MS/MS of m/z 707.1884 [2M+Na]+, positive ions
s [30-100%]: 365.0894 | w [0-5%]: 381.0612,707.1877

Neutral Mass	342.0991
Formula	C16H14F4N2O2
Rdbe	9
Instrument	Bruker timsTOF Pro 2
Collision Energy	20 eV
Ccs	242.1
